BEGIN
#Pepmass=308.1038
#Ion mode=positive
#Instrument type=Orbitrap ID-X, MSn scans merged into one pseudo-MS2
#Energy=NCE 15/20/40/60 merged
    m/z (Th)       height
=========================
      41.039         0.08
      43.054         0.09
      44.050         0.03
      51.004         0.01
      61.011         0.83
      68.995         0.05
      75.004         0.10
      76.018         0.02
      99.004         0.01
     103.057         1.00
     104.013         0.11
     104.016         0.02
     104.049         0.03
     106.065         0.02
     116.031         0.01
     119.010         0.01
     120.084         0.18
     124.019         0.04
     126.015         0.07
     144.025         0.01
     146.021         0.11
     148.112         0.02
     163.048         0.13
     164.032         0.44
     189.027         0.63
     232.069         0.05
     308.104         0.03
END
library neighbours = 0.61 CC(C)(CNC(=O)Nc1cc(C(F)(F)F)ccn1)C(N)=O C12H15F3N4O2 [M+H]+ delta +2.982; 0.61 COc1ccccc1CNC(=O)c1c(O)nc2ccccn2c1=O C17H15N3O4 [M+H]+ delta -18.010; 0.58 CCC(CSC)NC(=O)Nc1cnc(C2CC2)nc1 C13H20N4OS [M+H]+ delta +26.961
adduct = [M+H]+
candidate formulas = C12H16F3N3OS (-0.3 ppm), C10H13N9OS (+0.5 ppm), C10H18F4NO3P (+1.6 ppm), C14H20ClF2NS (-2.5 ppm), C17H13N3O3 (+2.7 ppm); 22 CHNOPSFCl formulas within 5 ppm
formula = C12H16F3N3OS
fragments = 189.027 C7H4F3N2O+; 163.048 C6H6F3N2+; 120.084 C5H14NS+; 103.057 C5H11S+; 61.011 C2H5S+
rdbe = 5
smiles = CC(C)SCCNC(=O)Nc1cc(C(F)(F)F)ccn1
